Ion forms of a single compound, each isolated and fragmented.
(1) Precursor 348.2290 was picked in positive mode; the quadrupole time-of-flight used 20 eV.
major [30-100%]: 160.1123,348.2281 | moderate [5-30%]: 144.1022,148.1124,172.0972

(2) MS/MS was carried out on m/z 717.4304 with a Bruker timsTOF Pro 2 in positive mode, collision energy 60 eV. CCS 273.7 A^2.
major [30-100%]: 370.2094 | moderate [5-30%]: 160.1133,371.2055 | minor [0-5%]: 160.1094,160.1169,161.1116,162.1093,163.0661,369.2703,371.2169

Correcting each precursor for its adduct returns 347.2217 from 348.2290 as [M+H]+; 347.2206 from 717.4304 as [2M+Na]+.
What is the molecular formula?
C19H29N3O3
Annotated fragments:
from the [2M+Na]+ precursor, 370.2094 C19H29N3NaO3+; 160.1133 C11H14N+
Molecular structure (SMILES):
COCC(=O)NC(C(=O)NCc1ccccc1N1CCCC1)C(C)C
